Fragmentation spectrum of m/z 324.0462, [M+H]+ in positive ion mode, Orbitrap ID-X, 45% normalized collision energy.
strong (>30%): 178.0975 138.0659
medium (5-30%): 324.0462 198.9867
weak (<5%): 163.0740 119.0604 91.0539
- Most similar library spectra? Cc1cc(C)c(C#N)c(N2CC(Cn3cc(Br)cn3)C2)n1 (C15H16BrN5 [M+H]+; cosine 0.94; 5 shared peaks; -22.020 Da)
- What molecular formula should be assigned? C12H14BrN5O
- What's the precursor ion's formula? C12H15BrN5O+
- Structure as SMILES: COc1cnc(N2CC(Cn3cc(Br)cn3)C2)nc1
